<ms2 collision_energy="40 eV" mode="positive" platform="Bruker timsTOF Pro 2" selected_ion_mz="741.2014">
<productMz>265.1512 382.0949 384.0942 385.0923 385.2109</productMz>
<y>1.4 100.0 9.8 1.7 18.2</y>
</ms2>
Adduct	[2M+Na]+
Formula	C16H17N5O3S
